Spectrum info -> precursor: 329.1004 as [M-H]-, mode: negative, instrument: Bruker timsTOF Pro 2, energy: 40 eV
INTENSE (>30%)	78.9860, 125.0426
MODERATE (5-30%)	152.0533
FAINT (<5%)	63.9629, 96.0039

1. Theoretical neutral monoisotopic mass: 330.1072
2. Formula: C14H22N2O3S2
3. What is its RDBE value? 5
4. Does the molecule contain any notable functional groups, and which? amide, sulfone, thiazole
5. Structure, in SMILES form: CC(C)(CNC(=O)c1scnc1C1CCCC1)S(C)(=O)=O
